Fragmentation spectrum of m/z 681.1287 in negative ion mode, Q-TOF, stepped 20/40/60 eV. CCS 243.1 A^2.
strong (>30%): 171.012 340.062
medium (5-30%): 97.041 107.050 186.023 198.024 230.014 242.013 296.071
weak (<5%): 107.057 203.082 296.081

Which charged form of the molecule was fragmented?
[2M-H]-
Chemical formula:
C13H15N3O6S
Deduce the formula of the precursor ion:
C26H29N6O12S2-
What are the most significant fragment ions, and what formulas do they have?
242.013 C9H8NO5S-; 198.024 C8H8NO3S-; 186.023 C7H8NO3S-; 171.012 C7H7O3S-; 97.041 C4H5N2O-
Functional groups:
carboxylic acid, methoxy, sulfonamide, benzene ring
Common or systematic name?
2-methoxy-4-{[2-(3-methyl-1,2,4-oxadiazol-5-yl)ethyl]sulfamoyl}benzoic acid
Compound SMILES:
COc1cc(S(=O)(=O)NCCc2nc(C)no2)ccc1C(=O)O
